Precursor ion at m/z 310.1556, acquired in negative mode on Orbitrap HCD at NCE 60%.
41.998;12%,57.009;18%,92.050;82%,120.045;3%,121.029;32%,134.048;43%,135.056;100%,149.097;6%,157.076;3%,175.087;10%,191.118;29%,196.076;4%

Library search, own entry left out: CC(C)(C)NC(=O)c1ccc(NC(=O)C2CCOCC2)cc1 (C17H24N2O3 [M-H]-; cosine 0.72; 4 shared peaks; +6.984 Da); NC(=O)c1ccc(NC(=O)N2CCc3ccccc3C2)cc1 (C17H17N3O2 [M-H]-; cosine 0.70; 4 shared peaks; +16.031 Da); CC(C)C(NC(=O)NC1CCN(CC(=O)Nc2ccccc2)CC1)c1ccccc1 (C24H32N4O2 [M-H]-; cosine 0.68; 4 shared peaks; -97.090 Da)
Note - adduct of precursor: [M-H]-
Exact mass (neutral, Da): 311.1634
Anyone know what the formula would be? C18H21N3O2
Can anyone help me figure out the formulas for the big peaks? 191.118 C11H15N2O-, 135.056 C7H7N2O-, 134.048 C7H6N2O-, 92.050 C6H6N-, 57.009 CHN2O-
Are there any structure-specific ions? 41.998 = cyanate
Title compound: 2-benzoyl-2-tert-butyl-N-phenylhydrazinecarboxamide
Give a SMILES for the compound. CC(C)(C)N(NC(=O)Nc1ccccc1)C(=O)c1ccccc1
